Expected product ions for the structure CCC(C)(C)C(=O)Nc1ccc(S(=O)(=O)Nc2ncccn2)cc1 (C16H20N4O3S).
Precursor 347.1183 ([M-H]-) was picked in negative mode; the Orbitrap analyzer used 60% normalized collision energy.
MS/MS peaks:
Major, over 30%: 184.0745,190.1228
Moderate, 5 to 30%: 92.0248,92.0499,93.0326,283.1556
Minor, up to 5%: 94.0404,189.1151
